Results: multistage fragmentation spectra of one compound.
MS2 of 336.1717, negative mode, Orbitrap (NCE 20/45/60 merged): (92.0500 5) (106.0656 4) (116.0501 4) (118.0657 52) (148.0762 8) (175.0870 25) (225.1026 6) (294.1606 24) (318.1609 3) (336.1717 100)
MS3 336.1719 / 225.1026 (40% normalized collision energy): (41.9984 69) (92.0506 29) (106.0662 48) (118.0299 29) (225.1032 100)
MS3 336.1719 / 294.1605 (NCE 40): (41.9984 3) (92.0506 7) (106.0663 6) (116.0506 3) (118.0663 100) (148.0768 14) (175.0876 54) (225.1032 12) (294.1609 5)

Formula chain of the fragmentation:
C20H22N3O2-, minus C6H9NO gives C14H13N2O-
C20H22N3O2-, minus C2H2O gives C18H20N3O-
ADDUCT: [M-H]-
FORMULA: C20H23N3O2
SMILES: CC(=O)Nc1cc(C(=O)N2CCN(c3ccccc3)CC2)ccc1C
